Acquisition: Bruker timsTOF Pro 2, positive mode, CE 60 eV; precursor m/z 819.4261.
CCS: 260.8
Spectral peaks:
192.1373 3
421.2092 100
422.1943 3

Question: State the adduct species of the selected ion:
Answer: [2M+Na]+
Question: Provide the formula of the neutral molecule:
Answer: C21H29F3N2O2
Question: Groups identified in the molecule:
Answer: urea; benzene ring; piperidine; trifluoromethyl
Question: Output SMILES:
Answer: O=C(NCC(Cc1ccccc1)C(F)(F)F)N1CCCC(C2CCCCO2)C1
Question: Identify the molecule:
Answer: N-(2-benzyl-3,3,3-trifluoropropyl)-3-(oxan-2-yl)piperidine-1-carboxamide
